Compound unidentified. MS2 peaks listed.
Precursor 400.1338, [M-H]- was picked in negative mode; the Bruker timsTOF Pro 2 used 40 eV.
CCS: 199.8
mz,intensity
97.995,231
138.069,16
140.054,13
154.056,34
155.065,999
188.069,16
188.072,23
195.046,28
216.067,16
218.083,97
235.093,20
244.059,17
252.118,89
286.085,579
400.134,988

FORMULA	C20H23N3O4S
SMILES	CC(C)(C)c1csc(NC(=O)C2CCCN2C(=O)c2ccc3c(c2)OCO3)n1
